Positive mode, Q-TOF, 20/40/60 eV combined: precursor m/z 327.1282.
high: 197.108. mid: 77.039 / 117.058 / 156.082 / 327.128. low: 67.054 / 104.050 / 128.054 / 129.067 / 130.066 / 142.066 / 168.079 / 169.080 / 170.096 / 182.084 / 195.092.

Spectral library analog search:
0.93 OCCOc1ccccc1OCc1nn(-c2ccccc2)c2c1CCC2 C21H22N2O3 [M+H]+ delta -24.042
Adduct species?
[M+H]+
Empirical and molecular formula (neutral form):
C17H18N4OS
Which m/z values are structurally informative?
77.039 = phenyl
Which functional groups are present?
thioether; benzene ring; pyrazole
Inferred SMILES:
Cc1nc(CSCc2nn(-c3ccccc3)c3c2CCC3)no1
